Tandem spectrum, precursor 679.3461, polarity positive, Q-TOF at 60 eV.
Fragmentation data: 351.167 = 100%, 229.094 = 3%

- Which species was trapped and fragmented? [2M+Na]+
- What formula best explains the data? C19H24N2O3
